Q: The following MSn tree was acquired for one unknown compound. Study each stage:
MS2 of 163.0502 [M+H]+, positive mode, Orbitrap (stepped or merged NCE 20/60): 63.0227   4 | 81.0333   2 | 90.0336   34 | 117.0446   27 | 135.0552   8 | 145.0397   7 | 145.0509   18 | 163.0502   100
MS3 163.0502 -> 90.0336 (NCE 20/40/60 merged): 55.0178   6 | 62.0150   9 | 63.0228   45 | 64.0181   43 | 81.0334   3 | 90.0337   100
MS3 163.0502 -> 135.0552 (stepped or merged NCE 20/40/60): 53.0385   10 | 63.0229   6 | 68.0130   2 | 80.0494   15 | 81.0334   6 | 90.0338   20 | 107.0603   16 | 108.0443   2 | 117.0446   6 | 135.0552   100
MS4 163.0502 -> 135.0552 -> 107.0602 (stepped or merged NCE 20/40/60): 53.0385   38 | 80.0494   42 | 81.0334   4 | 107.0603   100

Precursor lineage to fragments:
C8H7N2O2+ -(CO)-> C7H7N2O+ -(CO)-> C6H7N2+
Formula	C8H6N2O2
Smiles	c1(C(=O)O)cccc2[nH]cnc12
